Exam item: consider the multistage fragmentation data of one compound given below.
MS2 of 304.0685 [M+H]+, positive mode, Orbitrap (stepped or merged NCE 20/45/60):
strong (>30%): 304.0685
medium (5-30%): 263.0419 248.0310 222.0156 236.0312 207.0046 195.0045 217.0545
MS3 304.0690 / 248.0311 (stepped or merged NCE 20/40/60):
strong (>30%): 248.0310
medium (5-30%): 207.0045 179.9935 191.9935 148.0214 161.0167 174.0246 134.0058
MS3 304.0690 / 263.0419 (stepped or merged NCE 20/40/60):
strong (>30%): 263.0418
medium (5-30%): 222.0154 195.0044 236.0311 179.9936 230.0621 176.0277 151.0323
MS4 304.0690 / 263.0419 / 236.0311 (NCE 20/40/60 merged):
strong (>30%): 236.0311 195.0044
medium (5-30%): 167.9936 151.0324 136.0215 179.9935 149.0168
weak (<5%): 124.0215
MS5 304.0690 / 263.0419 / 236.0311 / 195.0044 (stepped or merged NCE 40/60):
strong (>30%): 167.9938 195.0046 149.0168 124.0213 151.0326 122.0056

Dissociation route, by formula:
C13H14N5S2+, minus C2H4N2 gives C11H10N3S2+
C13H14N5S2+, minus C2H3N gives C11H11N4S2+, minus CHN gives C10H10N3S2+, minus C2H3N gives C8H7N2S2+
Formula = C13H13N5S2
Smiles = CNc1nc(-c2cccc(-c3csc(NC)n3)n2)cs1
